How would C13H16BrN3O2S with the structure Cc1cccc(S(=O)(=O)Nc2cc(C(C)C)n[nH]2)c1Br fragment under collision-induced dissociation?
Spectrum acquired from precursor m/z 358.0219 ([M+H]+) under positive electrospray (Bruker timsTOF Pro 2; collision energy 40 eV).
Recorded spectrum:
80.0495;10 = C5H6N+ / 81.0572;8 / 110.0716;100 = C5H8N3+ / 124.0875;46 = C6H10N3+ / 125.0952;66 / 198.1033;18 / 213.1265;14 / 216.9320;7 = C7H6BrOS+
CCS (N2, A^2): 171.7
